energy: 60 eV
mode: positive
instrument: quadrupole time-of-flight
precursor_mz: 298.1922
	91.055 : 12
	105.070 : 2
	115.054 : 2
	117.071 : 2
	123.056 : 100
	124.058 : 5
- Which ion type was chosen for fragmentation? [M+H]+
- What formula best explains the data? C18H23N3O
- functional_groups: amide, benzene ring, pyrrolidine, pyrazole
- Deduced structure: c1(C(=O)N2CCCC2(C)Cc2ccccc2)cc(C)n(C)n1
